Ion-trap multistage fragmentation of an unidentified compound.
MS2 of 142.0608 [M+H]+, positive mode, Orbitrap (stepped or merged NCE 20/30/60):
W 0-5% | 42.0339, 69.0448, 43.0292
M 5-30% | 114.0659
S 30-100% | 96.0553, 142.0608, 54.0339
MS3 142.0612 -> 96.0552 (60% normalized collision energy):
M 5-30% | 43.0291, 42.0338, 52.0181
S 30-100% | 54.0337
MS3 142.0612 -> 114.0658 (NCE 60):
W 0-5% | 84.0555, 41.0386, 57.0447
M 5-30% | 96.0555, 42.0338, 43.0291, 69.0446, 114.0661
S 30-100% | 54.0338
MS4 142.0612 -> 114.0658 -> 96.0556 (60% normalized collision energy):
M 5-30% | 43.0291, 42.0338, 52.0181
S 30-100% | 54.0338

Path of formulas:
C5H8N3O2+ -(CH2O2)-> C4H6N3+
C5H8N3O2+ -(CO)-> C4H8N3O+ -(H2O)-> C4H6N3+
1. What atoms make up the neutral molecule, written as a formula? C5H7N3O2
2. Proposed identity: 2-(1-methyl-1H-1,2,4-triazol-5-yl)acetic acid
3. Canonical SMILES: Cn1ncnc1CC(=O)O
